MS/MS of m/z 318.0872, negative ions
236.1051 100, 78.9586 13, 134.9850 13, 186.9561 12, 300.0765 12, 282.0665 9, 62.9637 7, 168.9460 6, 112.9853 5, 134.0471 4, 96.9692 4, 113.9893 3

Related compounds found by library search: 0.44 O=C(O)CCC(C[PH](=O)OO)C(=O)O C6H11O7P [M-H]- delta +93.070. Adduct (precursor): [M-H]-. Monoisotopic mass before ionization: 319.0950. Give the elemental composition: C9H23NO7P2. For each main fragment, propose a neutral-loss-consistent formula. 236.1051 C9H19NO4P-, 134.9850 C3H4O4P-, 78.9586 O3P-. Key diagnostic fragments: 96.9692 = dihydrogen phosphate, 78.9586 = metaphosphate. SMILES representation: CCCCCN(C)CCC(O)(P(=O)(O)O)P(=O)(O)O. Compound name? Ibandronic Acid. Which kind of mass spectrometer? Orbitrap ID-X. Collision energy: NCE 30%.
